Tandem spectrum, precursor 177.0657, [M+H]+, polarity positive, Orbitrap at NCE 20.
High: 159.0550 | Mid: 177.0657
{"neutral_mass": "176.0586", "formula": "C9H8N2O2", "fragments": "159.0550 C9H7N2O+", "smiles": "Cc1ccn2cnc(C(=O)O)c2c1"}
